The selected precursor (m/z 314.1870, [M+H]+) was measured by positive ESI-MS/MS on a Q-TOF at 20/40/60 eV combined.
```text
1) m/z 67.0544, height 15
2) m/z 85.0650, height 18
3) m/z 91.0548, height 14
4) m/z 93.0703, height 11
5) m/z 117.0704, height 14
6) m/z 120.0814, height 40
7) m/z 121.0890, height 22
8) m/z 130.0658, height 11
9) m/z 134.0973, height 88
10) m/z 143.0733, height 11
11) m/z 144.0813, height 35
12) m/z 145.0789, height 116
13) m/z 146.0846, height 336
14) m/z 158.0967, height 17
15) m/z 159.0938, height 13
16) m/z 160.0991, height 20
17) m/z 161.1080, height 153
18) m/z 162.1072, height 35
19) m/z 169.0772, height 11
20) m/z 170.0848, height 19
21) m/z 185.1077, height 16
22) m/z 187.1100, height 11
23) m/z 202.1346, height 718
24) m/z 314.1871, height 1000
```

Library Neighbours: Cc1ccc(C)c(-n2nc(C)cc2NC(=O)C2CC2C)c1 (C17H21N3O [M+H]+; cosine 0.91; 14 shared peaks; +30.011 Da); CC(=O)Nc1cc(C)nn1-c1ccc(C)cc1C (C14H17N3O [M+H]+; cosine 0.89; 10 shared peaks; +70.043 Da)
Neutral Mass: 313.1790
Candidate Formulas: C18H23N3O2 (+2.2 ppm), C17H28ClNO2 (-3.6 ppm), C11H20FN9O (+7.1 ppm); 25 CHNOPSFCl formulas within 10 ppm
Formula: C18H23N3O2
Rdbe: 9
Smiles: Cc1cc(C)cc(-n2nc(C)cc2NC(=O)C2CCOCC2)c1
